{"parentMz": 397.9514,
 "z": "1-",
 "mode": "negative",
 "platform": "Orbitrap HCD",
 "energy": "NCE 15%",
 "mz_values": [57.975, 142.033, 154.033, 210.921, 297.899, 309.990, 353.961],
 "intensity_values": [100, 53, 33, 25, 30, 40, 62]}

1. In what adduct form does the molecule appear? [M-H]-
2. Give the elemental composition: C15H14BrNO3S2
3. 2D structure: Brc1ccc(C=C2SC(=S)N(C(C(=O)O)C(C)C)C2=O)cc1
4. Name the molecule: BH3I-1
